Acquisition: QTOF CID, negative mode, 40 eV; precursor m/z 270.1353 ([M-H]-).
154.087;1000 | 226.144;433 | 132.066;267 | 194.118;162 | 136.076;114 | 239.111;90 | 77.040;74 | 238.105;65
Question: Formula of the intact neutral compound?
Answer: C13H21NO5
Question: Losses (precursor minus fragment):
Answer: CO2 (carbon dioxide) to 226.144
Question: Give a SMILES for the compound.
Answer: COCC(OC)C(=O)N1CC2CCCC2(C(=O)O)C1
